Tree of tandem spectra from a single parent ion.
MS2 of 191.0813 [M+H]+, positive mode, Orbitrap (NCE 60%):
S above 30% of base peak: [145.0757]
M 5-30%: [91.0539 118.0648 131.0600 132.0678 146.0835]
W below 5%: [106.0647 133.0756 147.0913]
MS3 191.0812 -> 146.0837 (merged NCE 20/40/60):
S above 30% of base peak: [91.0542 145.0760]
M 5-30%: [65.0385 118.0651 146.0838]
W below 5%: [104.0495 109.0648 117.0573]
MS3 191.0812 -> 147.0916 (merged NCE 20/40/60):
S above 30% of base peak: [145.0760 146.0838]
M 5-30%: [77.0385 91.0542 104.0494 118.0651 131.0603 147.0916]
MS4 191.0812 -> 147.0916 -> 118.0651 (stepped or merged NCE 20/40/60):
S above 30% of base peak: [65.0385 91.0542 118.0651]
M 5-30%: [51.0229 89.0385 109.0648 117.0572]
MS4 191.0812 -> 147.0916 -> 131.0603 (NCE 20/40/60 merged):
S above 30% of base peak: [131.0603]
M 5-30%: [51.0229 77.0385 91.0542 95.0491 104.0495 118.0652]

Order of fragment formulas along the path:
C10H11N2O2+ -(CHO2)-> C9H10N2+
C10H11N2O2+ -(CO2)-> C9H11N2+ -(CH3N)-> C8H8N+
C10H11N2O2+ -(CO2)-> C9H11N2+ -(CH4)-> C8H7N2+
formula	C10H10N2O2
smiles	c1c(C)ccc2ncn(CC(=O)O)c12
name	2-(6-methyl-1H-1,3-benzodiazol-1-yl)acetic acid
